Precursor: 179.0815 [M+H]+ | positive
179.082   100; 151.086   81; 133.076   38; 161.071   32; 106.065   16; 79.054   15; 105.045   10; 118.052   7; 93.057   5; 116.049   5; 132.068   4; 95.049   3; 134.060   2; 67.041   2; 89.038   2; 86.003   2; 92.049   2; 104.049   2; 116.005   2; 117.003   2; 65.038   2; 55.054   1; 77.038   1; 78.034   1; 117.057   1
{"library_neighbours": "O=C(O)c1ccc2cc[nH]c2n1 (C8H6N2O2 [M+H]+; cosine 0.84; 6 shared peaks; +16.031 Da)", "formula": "C9H10N2O2", "neutral_losses": "H2O (water) to 161.071, CO (carbon monoxide) to 151.086, CH2O2 (formic acid (or H2O + CO)) to 133.076", "groups": "carboxylic acid, pyridine", "smiles": "O=C(O)c1ccc2c(n1)CCCN2", "instrument": "Orbitrap ID-X", "collision_energy": "merged NCE 20/30/45/60"}
